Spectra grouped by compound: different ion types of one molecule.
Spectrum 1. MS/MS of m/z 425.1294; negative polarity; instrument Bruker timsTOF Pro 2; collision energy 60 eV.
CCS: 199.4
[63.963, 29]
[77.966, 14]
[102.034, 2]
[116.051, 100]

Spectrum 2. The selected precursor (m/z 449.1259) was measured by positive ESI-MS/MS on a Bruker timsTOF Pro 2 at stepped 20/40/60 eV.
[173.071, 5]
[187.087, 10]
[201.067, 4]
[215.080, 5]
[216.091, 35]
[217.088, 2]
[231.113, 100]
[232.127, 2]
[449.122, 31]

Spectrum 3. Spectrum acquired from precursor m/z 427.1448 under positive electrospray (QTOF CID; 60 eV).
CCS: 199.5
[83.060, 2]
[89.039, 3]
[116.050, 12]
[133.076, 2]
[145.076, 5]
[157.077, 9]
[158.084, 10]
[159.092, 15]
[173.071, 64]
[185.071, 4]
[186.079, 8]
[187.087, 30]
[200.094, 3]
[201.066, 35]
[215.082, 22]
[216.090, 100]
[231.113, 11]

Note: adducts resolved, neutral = 426.1367 from 425.1294 as [M-H]-, 426.1367 from 449.1259 as [M+Na]+, 426.1375 from 427.1448 as [M+H]+.
Q: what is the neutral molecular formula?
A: C21H22N4O4S
Q: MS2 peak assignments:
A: from the [M+Na]+ precursor, 231.113 C13H15N2O2+
Q: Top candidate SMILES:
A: COc1cc(OC)cc(C(NS(=O)(=O)Cc2ccc(C#N)cc2)c2nccn2C)c1
